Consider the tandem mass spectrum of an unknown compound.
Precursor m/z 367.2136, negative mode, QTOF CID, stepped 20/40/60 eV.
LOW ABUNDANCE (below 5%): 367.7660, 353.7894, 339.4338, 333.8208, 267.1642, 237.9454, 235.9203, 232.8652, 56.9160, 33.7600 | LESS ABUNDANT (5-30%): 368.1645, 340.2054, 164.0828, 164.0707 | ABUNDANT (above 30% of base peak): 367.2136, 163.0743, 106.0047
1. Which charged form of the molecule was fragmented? [M-H]-
2. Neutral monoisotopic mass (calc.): 368.2212
3. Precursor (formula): C21H27N4O2-
4. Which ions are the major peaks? 340.2054 C20H26N3O2-, 164.0828 C8H10N3O-, 106.0047 C4N3O-
5. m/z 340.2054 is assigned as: C20H26N3O2-
6. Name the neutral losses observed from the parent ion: CHN (hydrogen cyanide) to 340.2054
7. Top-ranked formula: C21H28N4O2
8. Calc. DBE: 10
9. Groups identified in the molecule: tertiary amine, aniline nitrogen, nitrile, benzene ring, morpholine
10. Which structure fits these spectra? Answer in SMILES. Cc1ccc(C(CNc2oc(CC(C)C)nc2C#N)N2CCOCC2)cc1
11. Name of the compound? 5-{[2-(4-methylphenyl)-2-(morpholin-4-yl)ethyl]amino}-2-(2-methylpropyl)-1,3-oxazole-4-carbonitrile
